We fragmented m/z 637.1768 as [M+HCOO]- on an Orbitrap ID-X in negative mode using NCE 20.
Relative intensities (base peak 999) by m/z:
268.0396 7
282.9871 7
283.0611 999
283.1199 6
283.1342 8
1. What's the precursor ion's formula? C29H33O16-
2. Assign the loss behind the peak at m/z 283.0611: C13H22O11
3. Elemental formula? C28H32O14
4. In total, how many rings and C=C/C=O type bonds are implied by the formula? 13
5. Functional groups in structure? phenol; alcohol; methoxy; glycoside; benzene ring
6. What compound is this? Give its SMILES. COc1ccc(-c2cc(=O)c3c(O)cc(OC4OC(COC5OC(C)C(O)C(O)C5O)C(O)C(O)C4O)cc3o2)cc1
7. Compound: Linarin
